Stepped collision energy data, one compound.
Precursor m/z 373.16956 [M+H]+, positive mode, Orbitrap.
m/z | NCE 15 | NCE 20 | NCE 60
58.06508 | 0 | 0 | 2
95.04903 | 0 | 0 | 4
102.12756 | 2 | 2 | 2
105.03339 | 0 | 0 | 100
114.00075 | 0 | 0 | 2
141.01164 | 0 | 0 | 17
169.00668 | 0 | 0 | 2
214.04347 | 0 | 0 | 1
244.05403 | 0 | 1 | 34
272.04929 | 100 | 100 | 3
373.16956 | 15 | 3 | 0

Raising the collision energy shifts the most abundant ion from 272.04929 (C13H10N3O2S+) to 105.03339 (C7H5O+).
FRAGMENTS	272.04929 C13H10N3O2S+, 244.05403 C12H10N3OS+, 105.03339 C7H5O+
FORMULA	C19H24N4O2S
SMILES	CC(C)N(C(=O)CSc1ccc(NC(=O)c2ccccc2)nn1)C(C)C
